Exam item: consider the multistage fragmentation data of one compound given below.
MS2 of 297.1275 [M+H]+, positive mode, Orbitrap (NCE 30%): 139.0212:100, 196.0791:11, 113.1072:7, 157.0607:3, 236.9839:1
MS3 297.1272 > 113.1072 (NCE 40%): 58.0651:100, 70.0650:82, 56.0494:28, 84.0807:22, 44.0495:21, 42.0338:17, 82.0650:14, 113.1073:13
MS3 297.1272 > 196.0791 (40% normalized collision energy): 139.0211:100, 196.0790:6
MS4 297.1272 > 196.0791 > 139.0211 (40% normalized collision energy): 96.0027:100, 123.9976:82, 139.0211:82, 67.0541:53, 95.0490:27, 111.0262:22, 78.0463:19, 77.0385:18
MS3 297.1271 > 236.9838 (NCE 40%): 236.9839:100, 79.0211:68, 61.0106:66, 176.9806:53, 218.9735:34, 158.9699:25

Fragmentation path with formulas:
C14H21N2O3S+ -(C8H8O3S)-> C6H13N2+
C14H21N2O3S+ -(C4H7NO2)-> C10H14NOS+ -(C3H7N)-> C7H7OS+
Q: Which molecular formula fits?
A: C14H20N2O3S
Q: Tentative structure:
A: CCc1ccc(C(=O)N2CCCN(CC(=O)O)CC2)s1
